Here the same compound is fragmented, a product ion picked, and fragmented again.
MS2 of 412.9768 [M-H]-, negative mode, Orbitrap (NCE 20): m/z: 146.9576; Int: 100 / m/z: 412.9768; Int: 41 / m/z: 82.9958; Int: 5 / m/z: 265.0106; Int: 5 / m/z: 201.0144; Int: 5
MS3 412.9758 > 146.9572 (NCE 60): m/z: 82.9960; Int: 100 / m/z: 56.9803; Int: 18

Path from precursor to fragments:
C15H13N2O4S4- -(C11H10N2O2S2)-> C4H3O2S2-
1. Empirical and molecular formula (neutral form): C15H14N2O4S4
2. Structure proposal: Cc1cccc(NS(=O)(=O)c2cccs2)c1NS(=O)(=O)c1cccs1
